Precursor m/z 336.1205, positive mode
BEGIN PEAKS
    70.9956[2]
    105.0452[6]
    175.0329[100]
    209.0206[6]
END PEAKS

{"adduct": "[M+H]+", "neutral_mass": "335.1126", "candidate_formulas": "C16H21N3OS2 (+1.8 ppm), C15H18ClN5O2 (-5.0 ppm), C11H21F4N3S2 (+5.7 ppm); 66 CHNOPSFCl formulas within 10 ppm", "formula": "C16H21N3OS2", "fragments": "209.0206 C9H9N2S2+, 175.0329 C9H7N2S+", "smiles": "CC(C)(C)NC(=O)CCSCc1csc(-c2ccccn2)n1", "instrument": "Bruker timsTOF Pro 2", "collision_energy": "40 eV", "ccs": "175.8"}
